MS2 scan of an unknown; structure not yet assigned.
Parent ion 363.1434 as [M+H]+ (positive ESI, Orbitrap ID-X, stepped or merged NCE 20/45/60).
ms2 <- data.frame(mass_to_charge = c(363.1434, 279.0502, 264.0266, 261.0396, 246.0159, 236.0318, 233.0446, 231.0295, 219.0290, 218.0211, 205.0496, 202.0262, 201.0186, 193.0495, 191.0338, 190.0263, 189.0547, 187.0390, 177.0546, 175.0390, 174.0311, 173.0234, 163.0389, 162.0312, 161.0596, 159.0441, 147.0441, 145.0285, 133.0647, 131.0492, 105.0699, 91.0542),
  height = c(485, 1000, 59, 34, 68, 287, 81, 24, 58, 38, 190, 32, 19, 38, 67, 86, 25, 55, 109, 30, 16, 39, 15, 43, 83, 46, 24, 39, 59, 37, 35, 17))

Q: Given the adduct [M+H]+, what is the neutral mass? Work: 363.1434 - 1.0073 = 362.1361 Da.
Even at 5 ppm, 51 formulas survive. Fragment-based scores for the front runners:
C15H26F4OS2 0.0 ppm, 60%
C17H24F2O4S -0.6 ppm, 79%
C19H22O7 -1.2 ppm, 99%
C12H22N6O5S -3.1 ppm, 66%
The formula C19H22O7 best accounts for the observed fragments, at -1.2 ppm and RDBE 9.
Product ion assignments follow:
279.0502 C13H11O7+, loss of C6H12
246.0159 C12H6O6+, loss of C7H17O
236.0318 C11H8O6+, loss of C8H15O
233.0446 C12H9O5+, loss of C7H14O2
205.0496 C11H9O4+, loss of C8H14O3
191.0338 C10H7O4+, loss of C9H16O3
190.0263 C10H6O4+, loss of C9H17O3
177.0546 C10H9O3+, loss of C9H14O4
161.0596 C10H9O2+, loss of C9H14O5
Substructure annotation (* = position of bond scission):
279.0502 *OC(=O)c1cc(=O)c(O)c2c(O)c(O)c(OC)cc2c1
233.0446 *c1cc(=O)c(O)c2c(O)c(O)c(OC)cc2c1
205.0496 *c1cc(=O)c(O)c2c(O)c(O)c(*)cc2c1
Pretty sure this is CU-CPT22, C19H22O7, SMILES Oc1c(=O)cc(C(=O)OCCCCCC)cc2cc(OC)c(O)c(O)c12.
